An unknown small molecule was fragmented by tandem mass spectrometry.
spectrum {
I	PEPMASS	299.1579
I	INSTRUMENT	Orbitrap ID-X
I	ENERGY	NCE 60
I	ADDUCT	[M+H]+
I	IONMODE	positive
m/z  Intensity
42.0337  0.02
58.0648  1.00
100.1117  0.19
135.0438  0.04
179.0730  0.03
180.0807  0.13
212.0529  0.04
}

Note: [M+H]+ assumed; M = 299.1579 - 1.0073 = 298.1506 Da.
Searched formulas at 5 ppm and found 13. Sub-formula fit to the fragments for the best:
C12H21F3N2O3 +0.7 ppm, 86%
C18H22N2S +0.9 ppm, 97%
C10H18N8O3 +1.5 ppm, 89%
C8H20F2N8S +2.2 ppm, 95%
C18H22N2S is favoured by the fragmentation data (+0.9 ppm; RDBE 9).
Explained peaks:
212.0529 C13H10NS+, loss of C5H13N
180.0807 C13H10N+, loss of C5H13NS
100.1117 C6H14N+, loss of C12H9NS
58.0648 C3H8N+, loss of C15H15NS; dimethyliminium
Substructures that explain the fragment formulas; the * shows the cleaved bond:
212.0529 *CN1c2ccccc2Sc2ccccc21
100.1117 *CC(C)CN(C)C
58.0648 *CN(C)C
The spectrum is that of trimeprazine, C18H22N2S, SMILES N(C)(C)CC(C)CN1c2ccccc2Sc2ccccc21.
Likely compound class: Organoheterocyclic compounds > Benzothiazines > Phenothiazines
